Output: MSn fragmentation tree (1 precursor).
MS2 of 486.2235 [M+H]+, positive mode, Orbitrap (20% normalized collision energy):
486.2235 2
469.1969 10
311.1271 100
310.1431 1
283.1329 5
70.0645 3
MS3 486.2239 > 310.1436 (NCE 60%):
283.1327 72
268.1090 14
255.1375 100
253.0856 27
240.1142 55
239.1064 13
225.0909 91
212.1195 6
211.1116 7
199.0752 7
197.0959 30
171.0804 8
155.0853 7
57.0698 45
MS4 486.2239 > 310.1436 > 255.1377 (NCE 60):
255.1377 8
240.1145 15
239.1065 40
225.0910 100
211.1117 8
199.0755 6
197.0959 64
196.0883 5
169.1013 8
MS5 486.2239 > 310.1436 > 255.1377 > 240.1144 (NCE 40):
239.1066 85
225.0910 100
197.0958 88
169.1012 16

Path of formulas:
C25H32N3O7+ -(C6H12N2O4)-> C19H20NO3+ -(C2HNO)-> C17H19O2+ -(CH3)-> C16H16O2+
Elemental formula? C25H31N3O7
Write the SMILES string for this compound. Cc1c(CC(=O)NC(CCCNC(N)=O)C(=O)O)c(=O)oc2c(C)c3occ(C(C)(C)C)c3cc12
Annotated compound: EiM07-29236
